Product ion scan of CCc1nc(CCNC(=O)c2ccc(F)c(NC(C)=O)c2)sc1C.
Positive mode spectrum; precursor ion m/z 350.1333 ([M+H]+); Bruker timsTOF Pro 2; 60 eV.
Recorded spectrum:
154.0692: 100%
110.0406: 75% [C6H5FN+]
139.0459: 56%
138.0362: 32% [C7H8NS+]
90.0344: 16% [C6H4N+]
180.0465: 11% [C9H7FNO2+]
83.0296: 8%
156.0670: 6% [C10H8N2+]
